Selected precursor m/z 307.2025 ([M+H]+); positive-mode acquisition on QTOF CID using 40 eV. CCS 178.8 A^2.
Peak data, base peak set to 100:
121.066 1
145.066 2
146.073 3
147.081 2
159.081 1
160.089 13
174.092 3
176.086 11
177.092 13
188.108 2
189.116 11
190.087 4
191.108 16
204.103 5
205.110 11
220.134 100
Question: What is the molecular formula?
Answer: C17H26N2O3
Question: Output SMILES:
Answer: CCNC(=O)CCN1CCc2cc(OC)c(OC)cc2CC1
